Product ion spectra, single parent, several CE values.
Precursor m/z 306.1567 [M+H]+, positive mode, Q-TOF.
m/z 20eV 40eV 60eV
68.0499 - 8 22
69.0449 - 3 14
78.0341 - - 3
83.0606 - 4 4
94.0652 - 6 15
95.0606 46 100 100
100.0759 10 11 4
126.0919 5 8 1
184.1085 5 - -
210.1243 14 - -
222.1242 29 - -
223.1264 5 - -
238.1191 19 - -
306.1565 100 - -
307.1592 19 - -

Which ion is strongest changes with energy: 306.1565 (C14H20N5O3+) at the low end, 95.0606 (C5H7N2+) at the high end.
Fragment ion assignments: 238.1191 C11H16N3O3+, 222.1242 C11H16N3O2+, 210.1243 C10H16N3O2+, 100.0759 C5H10NO+, 95.0606 C5H7N2+, 94.0652 C6H8N+, 69.0449 C3H5N2+, 68.0499 C4H6N+
Elemental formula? C14H19N5O3
Proposed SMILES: COC1CC(c2nc(C)no2)N(C(=O)C(C)n2cccn2)C1
